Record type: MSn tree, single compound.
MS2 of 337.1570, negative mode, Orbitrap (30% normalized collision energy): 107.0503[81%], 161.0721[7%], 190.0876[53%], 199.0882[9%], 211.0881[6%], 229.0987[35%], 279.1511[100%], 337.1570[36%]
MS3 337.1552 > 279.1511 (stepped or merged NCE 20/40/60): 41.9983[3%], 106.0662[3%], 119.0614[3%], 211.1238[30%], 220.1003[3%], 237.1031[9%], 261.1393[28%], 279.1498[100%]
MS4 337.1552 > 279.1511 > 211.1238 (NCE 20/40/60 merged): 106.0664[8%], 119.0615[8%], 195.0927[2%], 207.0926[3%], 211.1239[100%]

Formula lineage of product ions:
C20H21N2O3- -(C2H2O2)-> C18H19N2O- -(C4H4O)-> C14H15N2-
Adduct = [M-H]-
Formula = C20H22N2O3
Smiles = Cc1cccc(OCC(=O)Nc2cccc(NC(=O)C3CC3)c2C)c1
